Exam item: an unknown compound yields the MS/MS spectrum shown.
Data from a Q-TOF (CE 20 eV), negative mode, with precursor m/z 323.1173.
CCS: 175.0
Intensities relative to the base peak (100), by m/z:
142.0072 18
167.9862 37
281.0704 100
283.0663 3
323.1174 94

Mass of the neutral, [M-H]- basis: 323.1173 + 1.0073 = 324.1246 Da
Mass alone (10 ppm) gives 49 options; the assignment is C16H21ClN2O3, error +1.6 ppm, RDBE 7.
Going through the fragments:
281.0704 C13H14ClN2O3-, loss of propene (C3H6)
167.9862 C7H3ClNO2-, loss of C9H17NO
142.0072 C6H5ClNO-, loss of C10H15NO2
These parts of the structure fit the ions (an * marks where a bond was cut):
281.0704 *Oc1c(Cl)cccc1NC(=O)C1CCCC(=O)N1C
167.9862 *Oc1c(Cl)cccc1NC(*)=O
142.0072 *Nc1cccc(Cl)c1O*
Everything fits CC(C)Oc1c(Cl)cccc1NC(=O)C1CCCC(=O)N1C, a C16H21ClN2O3 molecule.
